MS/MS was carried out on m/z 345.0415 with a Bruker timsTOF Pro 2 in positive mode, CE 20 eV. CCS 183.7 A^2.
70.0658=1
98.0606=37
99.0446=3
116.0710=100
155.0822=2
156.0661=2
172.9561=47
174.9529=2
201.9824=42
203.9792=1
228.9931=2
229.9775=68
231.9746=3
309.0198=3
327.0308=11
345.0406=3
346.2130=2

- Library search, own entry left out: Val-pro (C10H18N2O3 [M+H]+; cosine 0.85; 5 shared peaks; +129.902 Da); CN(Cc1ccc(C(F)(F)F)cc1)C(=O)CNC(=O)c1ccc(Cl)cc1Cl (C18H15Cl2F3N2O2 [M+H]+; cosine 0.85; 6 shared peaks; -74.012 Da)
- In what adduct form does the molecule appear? [M+H]+
- What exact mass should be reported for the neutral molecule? 344.0331
- Formula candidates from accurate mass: C14H10F2O8 (-0.4 ppm), C14H14Cl2N2O4 (+3.4 ppm), C7H15F3N2O6S2 (+5.4 ppm), C16H4F4N4O (+6.1 ppm), C11H15Cl2F5O2 (-7.9 ppm); 130 CHNOPSFCl formulas within 10 ppm
- Which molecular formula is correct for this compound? C14H14Cl2N2O4
- Fragmentation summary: 327.0308 C14H13Cl2N2O3+; 229.9775 C9H6Cl2NO2+; 201.9824 C8H6Cl2NO+; 172.9561 C7H3Cl2O+; 116.0710 C5H10NO2+; 99.0446 C5H7O2+; 98.0606 C5H8NO+
- Substructure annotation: carboxylic acid, amide, benzene ring, aryl chloride
- 2D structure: O=C(CNC(=O)c1ccc(Cl)c(Cl)c1)NC1CC(C(=O)O)C1
